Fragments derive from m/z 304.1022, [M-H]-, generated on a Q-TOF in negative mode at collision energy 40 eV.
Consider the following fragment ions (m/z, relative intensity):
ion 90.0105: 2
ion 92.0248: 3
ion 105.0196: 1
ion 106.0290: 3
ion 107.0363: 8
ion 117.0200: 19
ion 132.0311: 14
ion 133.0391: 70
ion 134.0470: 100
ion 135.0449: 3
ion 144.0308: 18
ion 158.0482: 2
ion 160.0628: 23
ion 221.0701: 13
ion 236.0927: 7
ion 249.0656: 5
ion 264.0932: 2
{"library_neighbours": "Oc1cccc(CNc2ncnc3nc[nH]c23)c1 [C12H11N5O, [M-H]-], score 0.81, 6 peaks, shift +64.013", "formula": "C14H13F2N5O", "diagnostic_ions": "134.0470 = deprotonated adenine", "groups": "benzene ring; imidazole; pyrimidine", "smiles": "CC(Nc1ncnc2nc[nH]c12)c1ccccc1OC(F)F", "name": "N-{1-[2-(difluoromethoxy)phenyl]ethyl}-7H-purin-6-amine"}
